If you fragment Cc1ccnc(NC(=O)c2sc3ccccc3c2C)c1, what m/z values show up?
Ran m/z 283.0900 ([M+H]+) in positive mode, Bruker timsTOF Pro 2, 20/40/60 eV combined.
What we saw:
strong (>30%): 175.022 [C10H7OS+] 147.027 [C9H7S+] 283.091 [C16H15N2OS+]
medium (5-30%): 265.080 [C16H13N2S+] 103.055 135.056 [C7H7N2O+] 92.050 [C6H6N+]
weak (<5%): 115.055 68.980 149.043 [C9H9S+] 77.040 [C6H5+]
